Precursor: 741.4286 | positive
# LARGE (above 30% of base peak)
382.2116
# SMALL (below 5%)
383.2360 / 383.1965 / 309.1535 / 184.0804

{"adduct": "[2M+Na]+", "neutral_mass": "359.2209", "formula": "C20H29N3O3", "instrument": "Bruker timsTOF Pro 2", "collision_energy": "stepped 20/40/60 eV"}
